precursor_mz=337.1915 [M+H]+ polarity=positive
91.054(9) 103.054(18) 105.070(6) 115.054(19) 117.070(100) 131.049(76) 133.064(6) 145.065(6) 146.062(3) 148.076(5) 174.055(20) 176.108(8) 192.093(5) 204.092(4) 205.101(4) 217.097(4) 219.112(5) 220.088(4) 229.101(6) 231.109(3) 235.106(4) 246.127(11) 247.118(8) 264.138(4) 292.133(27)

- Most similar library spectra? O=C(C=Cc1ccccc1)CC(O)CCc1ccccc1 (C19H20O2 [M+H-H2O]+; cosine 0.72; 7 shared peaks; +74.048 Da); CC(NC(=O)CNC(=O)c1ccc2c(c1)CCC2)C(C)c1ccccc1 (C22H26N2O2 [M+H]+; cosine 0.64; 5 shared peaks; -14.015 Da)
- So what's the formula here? C21H24N2O2
- Structure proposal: CN(C)C(=O)c1cccc(CCNC(=O)C2(c3ccccc3)CC2)c1
- Which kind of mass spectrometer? Bruker timsTOF Pro 2
- Collision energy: 40 eV
- CCS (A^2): 178.8
